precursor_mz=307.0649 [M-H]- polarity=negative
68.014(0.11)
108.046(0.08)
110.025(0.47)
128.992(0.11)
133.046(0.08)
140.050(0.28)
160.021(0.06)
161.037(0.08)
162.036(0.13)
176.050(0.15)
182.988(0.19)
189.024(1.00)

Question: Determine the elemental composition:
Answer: C15H14ClFN2O2
Question: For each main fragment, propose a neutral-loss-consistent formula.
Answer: 162.036 C9H5FNO-, 128.992 C6H3ClF-, 110.025 C5H4NO2-, 108.046 C6H6NO-, 68.014 C3H2NO-
Question: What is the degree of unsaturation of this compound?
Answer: 9
Question: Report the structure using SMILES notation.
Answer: CC(NC(=O)c1conc1C1CC1)c1ccc(F)cc1Cl
Question: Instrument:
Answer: Bruker timsTOF Pro 2
Question: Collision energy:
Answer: 40 eV
Question: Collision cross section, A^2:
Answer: 170.0
